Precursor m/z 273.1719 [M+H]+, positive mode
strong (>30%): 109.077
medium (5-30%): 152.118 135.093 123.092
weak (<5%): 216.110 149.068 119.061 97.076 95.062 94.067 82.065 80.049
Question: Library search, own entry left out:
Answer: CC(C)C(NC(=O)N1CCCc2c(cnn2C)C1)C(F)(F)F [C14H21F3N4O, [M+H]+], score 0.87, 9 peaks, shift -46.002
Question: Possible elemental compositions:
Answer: C12H21FN4O2 (-0.8 ppm), C7H22ClFN8 (+2.3 ppm), C15H20N4O (+3.4 ppm), C8H17FN10 (+9.0 ppm); 11 CHNOPSFCl formulas within 10 ppm
Question: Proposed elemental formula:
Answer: C15H20N4O
Question: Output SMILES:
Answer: Cn1ncc2c1CCCN(C(=O)CC1(C#N)CCC1)C2
Question: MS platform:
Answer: Bruker timsTOF Pro 2
Question: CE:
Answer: 40 eV
Question: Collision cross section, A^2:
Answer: 159.0
